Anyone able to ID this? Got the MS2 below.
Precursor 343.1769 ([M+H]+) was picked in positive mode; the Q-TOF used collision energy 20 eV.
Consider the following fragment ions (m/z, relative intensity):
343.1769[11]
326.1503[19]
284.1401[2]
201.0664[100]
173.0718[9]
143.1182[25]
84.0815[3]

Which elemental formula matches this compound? C18H22N4O3
Top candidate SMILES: c1cc(C)c2ncn(CC(=O)N3CCCCC3CC(N)=O)c(=O)c2c1
